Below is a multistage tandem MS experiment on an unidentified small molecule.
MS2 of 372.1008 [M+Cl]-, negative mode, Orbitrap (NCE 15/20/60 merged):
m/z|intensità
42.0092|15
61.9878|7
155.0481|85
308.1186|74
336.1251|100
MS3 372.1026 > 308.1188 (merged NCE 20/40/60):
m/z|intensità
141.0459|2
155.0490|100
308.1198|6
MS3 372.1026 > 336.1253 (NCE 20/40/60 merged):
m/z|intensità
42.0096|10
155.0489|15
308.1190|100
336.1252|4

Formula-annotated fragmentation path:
C21H15ClN5- -(ClH)-> C21H14N5-
What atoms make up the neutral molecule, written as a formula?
C21H15N5
Please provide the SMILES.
c1ccc(-c2ccc(-n3nnnc3-c3c[nH]c4ccccc34)cc2)cc1
